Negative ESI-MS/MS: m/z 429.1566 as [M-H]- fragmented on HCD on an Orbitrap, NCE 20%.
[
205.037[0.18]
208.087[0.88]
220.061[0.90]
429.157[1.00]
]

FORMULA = C24H22N4O4
FRAGMENTS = 220.061 C11H10NO4-; 208.087 C13H10N3-
GROUPS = amide; methoxy; benzene ring; imidazole
SMILES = COc1ccc(C(=O)NCC(=O)Nc2ccc(-n3cnc4ccccc43)cc2)cc1OC
